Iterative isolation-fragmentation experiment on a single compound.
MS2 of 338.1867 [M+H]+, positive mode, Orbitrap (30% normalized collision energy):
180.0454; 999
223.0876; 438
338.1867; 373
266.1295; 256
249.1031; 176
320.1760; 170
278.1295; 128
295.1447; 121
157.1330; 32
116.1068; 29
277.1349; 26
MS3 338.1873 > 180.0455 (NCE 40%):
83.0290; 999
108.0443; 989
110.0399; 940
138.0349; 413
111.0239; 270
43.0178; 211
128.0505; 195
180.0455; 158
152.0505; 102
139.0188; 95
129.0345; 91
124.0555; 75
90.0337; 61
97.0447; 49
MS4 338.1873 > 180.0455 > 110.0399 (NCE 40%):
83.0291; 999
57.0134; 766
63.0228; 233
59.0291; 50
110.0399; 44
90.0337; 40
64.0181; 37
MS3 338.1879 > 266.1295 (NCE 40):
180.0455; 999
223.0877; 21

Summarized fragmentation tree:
C17H25FN3O3+ -(C8H18N2O)-> C9H7FNO2+ -(C3H2O2)-> C6H5FN+
C17H25FN3O3+ -(C4H8O)-> C13H17FN3O2+
{"formula": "C17H24FN3O3", "smiles": "CCC(CO)N1CCN(C(=O)c2cc(NC(C)=O)ccc2F)CC1"}
